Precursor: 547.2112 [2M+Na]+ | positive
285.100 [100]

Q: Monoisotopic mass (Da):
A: 262.1106
Q: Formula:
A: C17H14N2O
Q: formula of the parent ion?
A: C34H28N4NaO2+
Q: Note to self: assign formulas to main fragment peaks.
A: 285.100 C17H14N2NaO+
Q: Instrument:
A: Bruker timsTOF Pro 2
Q: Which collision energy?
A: stepped 20/40/60 eV
Q: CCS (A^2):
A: 235.1
